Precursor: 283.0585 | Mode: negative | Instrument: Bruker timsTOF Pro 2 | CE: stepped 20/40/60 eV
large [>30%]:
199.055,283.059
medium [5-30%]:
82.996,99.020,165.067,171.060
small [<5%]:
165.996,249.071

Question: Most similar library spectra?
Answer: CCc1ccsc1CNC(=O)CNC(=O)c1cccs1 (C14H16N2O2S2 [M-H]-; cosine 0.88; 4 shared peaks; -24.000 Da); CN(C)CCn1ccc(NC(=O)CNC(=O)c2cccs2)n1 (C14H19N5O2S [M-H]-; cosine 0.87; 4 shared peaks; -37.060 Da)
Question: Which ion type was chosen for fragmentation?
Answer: [M-H]-
Question: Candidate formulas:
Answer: C12H16N2O2S2 (+1.6 ppm), C10H18FO4PS (+3.6 ppm), C11H12N2O7 (+4.7 ppm), C6H12F4N2O6 (+9.2 ppm); 47 CHNOPSFCl formulas within 10 ppm
Question: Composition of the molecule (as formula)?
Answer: C12H16N2O2S2
Question: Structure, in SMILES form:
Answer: O=C(CNC(=O)c1cccs1)NCC1CCCS1
